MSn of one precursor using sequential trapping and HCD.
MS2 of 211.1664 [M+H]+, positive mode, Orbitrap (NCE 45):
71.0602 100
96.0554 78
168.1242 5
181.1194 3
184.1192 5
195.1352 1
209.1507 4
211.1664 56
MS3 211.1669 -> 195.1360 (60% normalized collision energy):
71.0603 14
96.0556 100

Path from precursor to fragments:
C9H19N6+ -(CH4)-> C8H15N6+
formula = C9H18N6
class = Organic nitrogen compounds > Organonitrogen compounds > Amines
smiles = CN(C)c1nc(N(C)C)nc(N(C)C)n1
name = altretamine
